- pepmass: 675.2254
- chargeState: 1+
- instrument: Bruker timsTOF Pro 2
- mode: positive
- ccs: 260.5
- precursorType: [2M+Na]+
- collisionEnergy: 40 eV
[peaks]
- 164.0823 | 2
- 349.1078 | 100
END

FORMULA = C17H15FN4O2
PRECURSOR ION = C34H30F2N8NaO4+
NAME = 5-(2-fluorophenyl)-3-[3-(1H-pyrazol-1-yl)pyrrolidine-1-carbonyl]-1,2-oxazole
SMILES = O=C(c1cc(-c2ccccc2F)on1)N1CCC(n2cccn2)C1
